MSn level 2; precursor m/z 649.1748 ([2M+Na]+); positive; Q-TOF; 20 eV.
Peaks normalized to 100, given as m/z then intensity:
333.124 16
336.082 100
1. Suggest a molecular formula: C15H14F3NO3
2. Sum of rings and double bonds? 8
